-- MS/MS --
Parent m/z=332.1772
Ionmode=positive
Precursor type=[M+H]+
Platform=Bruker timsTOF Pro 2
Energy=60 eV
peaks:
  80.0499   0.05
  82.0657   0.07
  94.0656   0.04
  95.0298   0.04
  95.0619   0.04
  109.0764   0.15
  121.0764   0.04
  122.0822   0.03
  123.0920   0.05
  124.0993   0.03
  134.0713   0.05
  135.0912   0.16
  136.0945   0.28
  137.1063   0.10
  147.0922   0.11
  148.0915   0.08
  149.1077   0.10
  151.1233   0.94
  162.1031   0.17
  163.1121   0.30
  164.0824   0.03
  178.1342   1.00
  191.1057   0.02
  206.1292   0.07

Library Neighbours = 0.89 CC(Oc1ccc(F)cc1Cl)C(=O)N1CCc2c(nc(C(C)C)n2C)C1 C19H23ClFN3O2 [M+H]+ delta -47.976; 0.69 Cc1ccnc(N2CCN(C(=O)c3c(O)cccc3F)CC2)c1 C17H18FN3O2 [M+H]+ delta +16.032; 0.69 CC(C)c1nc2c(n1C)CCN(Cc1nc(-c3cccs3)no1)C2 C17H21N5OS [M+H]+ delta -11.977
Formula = C18H22FN3O2
Fragments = 178.1342 C10H16N3+; 162.1031 C9H12N3+; 151.1233 C9H15N2+; 135.0912 C8H11N2+; 109.0764 C6H9N2+
Smiles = CC(C)c1nc2c(n1C)CCN(C(=O)COc1ccc(F)cc1)C2
Name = 2-(4-fluorophenoxy)-1-[1-methyl-2-(propan-2-yl)-1H,4H,5H,6H,7H-imidazo[4,5-c]pyridin-5-yl]ethan-1-one
